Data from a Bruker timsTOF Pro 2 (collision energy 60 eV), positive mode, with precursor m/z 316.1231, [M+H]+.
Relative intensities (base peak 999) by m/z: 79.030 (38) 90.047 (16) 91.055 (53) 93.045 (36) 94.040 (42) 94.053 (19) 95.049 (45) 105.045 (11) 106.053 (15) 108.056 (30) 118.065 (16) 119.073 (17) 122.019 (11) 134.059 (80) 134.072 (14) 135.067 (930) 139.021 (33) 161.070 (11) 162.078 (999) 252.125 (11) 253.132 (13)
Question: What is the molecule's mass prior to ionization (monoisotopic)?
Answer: 315.1154
Question: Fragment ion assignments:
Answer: 162.078 C7H8N5+; 135.067 C6H7N4+; 91.055 C7H7+
Question: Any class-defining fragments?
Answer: 91.055 = benzyl/tropylium
Question: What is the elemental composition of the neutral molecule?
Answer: C15H17N5OS
Question: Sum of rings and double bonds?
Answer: 10
Question: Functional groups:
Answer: aniline nitrogen, benzene ring
Question: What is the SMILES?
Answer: Cc1nnc2ccc(N(C)Cc3ccc(S(C)=O)cc3)nn12
Question: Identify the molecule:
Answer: N-[(4-methanesulfinylphenyl)methyl]-N,3-dimethyl-[1,2,4]triazolo[4,3-b]pyridazin-6-amine
